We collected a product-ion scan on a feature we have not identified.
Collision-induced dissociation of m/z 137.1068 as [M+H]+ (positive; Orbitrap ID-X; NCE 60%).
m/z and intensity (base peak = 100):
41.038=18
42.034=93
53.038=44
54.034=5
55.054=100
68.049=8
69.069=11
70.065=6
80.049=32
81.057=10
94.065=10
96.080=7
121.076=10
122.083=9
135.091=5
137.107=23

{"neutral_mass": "136.1000", "precursor_ion": "C8H13N2+", "fragments": "122.083 C7H10N2+; 121.076 C7H9N2+", "neutral_losses": "CH3 (a methyl radical) to 122.083", "formula": "C8H12N2", "rdbe": "4", "class": "Pyrazines", "name": "2,3,5,6-Tetramethylpyrazine", "smiles": "Cc1nc(C)c(C)nc1C"}
